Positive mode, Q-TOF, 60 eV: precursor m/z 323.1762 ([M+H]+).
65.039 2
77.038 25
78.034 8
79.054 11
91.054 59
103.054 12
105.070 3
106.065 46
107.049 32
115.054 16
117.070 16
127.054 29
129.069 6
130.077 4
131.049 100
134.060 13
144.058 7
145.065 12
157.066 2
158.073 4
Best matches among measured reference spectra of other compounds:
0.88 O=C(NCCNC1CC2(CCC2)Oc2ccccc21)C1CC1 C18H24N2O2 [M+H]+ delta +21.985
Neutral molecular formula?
C20H22N2O2
Which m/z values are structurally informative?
91.054 = benzyl/tropylium; 77.038 = phenyl
Resolved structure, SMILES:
O=C(CCc1ccccn1)NC1CC2(CCC2)Oc2ccccc21
